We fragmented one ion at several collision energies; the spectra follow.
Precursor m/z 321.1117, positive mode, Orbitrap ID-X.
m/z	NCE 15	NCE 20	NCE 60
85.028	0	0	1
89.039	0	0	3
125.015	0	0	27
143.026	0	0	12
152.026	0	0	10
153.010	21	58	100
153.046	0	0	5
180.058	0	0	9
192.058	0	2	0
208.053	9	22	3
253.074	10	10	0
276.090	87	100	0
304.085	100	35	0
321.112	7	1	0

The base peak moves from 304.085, C15H15ClN3O2+, at the lowest energy to 153.010, C8H6ClO+, at the highest.
adduct	[M+H]+
formula	C15H17ClN4O2
smiles	Cc1cc(C(=O)NC(C)(Cn2cccn2)C(N)=O)ccc1Cl
